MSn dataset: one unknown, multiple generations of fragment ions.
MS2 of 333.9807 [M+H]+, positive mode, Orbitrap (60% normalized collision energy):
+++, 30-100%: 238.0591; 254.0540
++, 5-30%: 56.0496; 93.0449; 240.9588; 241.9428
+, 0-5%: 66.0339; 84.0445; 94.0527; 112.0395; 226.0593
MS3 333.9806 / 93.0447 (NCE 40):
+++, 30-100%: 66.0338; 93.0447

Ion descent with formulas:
C11H8BrF3N3O+, minus C6H3BrF3NO gives C5H5N2+
From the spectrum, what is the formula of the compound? C11H7BrF3N3O. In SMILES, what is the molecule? Oc1cccnc1Nc1ncc(C(F)(F)F)cc1Br.
